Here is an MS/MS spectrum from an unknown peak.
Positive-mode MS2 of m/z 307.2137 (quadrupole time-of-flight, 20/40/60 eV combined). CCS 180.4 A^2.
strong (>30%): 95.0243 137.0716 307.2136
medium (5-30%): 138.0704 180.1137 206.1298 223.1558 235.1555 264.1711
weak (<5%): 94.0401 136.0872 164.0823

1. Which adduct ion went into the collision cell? [M+H]+
2. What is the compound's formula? C16H26N4O2
3. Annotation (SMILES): CC(C)n1ccc(C(=O)N2CCN(C3CCOCC3)CC2)n1
